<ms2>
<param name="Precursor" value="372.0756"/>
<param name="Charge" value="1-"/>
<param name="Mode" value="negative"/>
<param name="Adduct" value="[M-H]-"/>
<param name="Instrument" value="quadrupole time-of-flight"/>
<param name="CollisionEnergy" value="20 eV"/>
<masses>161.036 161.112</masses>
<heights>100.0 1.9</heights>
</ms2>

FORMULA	C18H16ClN3O4
SMILES	COc1ccc(Cl)cc1NC(=O)CCn1[nH]c(=O)c2ccccc2c1=O
NAME	N-(5-chloro-2-methoxyphenyl)-3-(1,4-dioxo-1,2,3,4-tetrahydrophthalazin-2-yl)propanamide
